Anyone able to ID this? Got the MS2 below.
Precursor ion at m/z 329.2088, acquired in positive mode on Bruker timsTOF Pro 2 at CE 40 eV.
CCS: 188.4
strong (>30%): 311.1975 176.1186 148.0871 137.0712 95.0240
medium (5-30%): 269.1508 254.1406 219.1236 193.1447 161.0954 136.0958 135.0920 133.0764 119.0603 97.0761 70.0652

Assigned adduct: [M+H]+. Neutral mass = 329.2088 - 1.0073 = 328.2015 Da.
Filtering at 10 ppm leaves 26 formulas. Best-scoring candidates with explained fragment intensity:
C17H24N6O +1.1 ppm, 96%
C15H29N4O2P -3.9 ppm, 97%
C17H29FN2OS +9.3 ppm, 95%
Fragment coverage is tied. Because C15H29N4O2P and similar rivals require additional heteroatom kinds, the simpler C17H24N6O is chosen (+1.1 ppm; RDBE 9).
Can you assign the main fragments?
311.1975 C17H23N6+, loss of water (H2O)
269.1508 C14H17N6+, loss of C3H8O
176.1186 C10H14N3+, loss of C7H11N3O
148.0871 C8H10N3+, loss of C9H15N3O
137.0712 C7H9N2O+, loss of C10H16N4
133.0764 C8H9N2+, loss of C9H16N4O
95.0240 C4H3N2O+, loss of C13H22N4
Suggested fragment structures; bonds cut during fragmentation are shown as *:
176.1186 *c1ccc(N2CCN(C)CC2)cn1
137.0712 *C(=O)c1cnn(C(C)C)c1
95.0240 *C(=O)c1cnn(*)c1
Solution: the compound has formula C17H24N6O and SMILES C1CN(C)CCN1c1ccc(NC(=O)c2cnn(C(C)C)c2)nc1.
